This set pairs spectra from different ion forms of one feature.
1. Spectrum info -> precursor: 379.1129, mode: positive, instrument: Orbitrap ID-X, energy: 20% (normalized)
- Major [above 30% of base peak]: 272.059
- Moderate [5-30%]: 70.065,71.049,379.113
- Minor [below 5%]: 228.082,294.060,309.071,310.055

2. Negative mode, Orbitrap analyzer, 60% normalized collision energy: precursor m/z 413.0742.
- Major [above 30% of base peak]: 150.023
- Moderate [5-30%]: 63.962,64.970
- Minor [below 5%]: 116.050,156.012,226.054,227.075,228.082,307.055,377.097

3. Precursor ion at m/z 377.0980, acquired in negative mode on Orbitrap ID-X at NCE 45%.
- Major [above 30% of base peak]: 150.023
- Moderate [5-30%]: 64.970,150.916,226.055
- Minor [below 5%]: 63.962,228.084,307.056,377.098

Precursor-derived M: 378.1056 from 379.1129 as [M+H]+, 378.1048 from 413.0742 as [M+Cl]-, 378.1053 from 377.0980 as [M-H]-.
Formula	C18H19FN2O4S
Fragments	from the [M+Cl]- precursor, 226.054 C10H12NO3S-, 150.023 C4H8NO3S-, 64.970 HO2S-, 63.962 O2S-
Smiles	Cc1cc(NC(=O)c2cccc(S(=O)(=O)NC3CCOC3)c2)ccc1F
